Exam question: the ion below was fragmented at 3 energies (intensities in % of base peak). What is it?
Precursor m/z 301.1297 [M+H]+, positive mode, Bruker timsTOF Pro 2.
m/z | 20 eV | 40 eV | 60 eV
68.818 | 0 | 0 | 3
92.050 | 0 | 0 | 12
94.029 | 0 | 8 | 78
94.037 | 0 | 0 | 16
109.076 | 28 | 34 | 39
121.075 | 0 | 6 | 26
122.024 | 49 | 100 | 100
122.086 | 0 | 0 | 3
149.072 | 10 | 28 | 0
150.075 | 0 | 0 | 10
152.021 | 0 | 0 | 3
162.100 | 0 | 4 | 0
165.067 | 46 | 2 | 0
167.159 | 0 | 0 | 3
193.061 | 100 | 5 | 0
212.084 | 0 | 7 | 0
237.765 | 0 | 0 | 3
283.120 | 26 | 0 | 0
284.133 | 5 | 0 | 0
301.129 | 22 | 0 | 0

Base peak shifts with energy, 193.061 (C9H9N2O3+) first, then 122.024 (C6H4NO2+) at the top of the ramp.
Interpreted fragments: 283.120 C15H15N4O2+; 193.061 C9H9N2O3+; 165.067 C8H9N2O2+; 149.072 C8H9N2O+; 122.024 C6H4NO2+; 109.076 C6H9N2+; 94.029 C5H4NO+; 92.050 C6H6N+. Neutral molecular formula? C15H16N4O3. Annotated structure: Cc1ccnc(NC(=O)CN(C)C(=O)c2ccc(O)nc2)c1.
